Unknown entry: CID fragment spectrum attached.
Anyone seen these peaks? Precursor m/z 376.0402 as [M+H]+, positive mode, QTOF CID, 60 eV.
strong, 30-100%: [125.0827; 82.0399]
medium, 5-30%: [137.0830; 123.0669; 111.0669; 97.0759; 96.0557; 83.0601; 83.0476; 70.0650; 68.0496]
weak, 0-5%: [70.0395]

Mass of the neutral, [M+H]+ basis: 376.0402 - 1.0073 = 375.0329 Da
166 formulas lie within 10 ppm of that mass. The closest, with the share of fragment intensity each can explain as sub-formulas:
C10H10ClN7O7 -0.3 ppm, 100%
C11H9Cl2F2N9 +0.9 ppm, 100%
C13H15Cl2N5O2S +1.5 ppm, 100%
C12H9N9O2S2 +2.3 ppm, 100%
Peak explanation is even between C13H15Cl2N5O2S and C10H10ClN7O7. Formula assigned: C13H15Cl2N5O2S (+1.5 ppm, RDBE 8).
Breaking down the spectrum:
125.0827 C5H9N4+, loss of C8H7Cl2NO2S
111.0669 C4H7N4+, loss of C9H9Cl2NO2S
97.0759 C5H9N2+, loss of C8H7Cl2N3O2S
96.0557 C4H6N3+, loss of C9H10Cl2N2O2S
82.0399 C3H4N3+, loss of C10H12Cl2N2O2S
Rough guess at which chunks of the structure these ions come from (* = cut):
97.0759 *CN1CCN(*)CC1
82.0399 *Cc1nc[nH]n1
Conclusion: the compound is O=S(=O)(c1cc(Cl)ccc1Cl)N1CCN(Cc2nc[nH]n2)CC1, formula C13H15Cl2N5O2S.
